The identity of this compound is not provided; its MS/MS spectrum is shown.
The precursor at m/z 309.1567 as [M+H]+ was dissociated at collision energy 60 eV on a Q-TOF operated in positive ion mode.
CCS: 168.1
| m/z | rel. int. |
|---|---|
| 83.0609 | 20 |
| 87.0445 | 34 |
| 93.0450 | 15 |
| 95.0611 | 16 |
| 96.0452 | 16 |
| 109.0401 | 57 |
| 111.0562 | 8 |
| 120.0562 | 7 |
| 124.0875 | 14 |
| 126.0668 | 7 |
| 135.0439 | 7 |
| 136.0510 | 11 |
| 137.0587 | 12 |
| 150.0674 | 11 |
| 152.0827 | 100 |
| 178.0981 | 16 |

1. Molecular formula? C14H20N4O4
2. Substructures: amide, methoxy, aniline nitrogen, piperazine, pyrimidine
3. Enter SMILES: COc1ccnc(N2CCN(C(=O)C3COCCO3)CC2)n1
4. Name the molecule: 2-[4-(1,4-dioxane-2-carbonyl)piperazin-1-yl]-4-methoxypyrimidine
